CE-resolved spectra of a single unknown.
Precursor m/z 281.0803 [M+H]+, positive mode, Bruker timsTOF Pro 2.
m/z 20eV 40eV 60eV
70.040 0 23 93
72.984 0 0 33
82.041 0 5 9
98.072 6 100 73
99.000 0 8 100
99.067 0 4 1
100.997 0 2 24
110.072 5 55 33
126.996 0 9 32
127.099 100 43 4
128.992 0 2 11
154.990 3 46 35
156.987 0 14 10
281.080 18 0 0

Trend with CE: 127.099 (C5H11N4+) dominant early, 99.000 (C5H4Cl+) dominant late.
fragments	154.990 C7H4ClO2+, 127.099 C5H11N4+, 126.996 C6H4ClO+, 110.072 C5H8N3+, 99.000 C5H4Cl+, 98.072 C4H8N3+, 70.040 C2H4N3+
formula	C12H13ClN4O2
smiles	CCn1cnnc1CNC(=O)c1cc(Cl)ccc1O
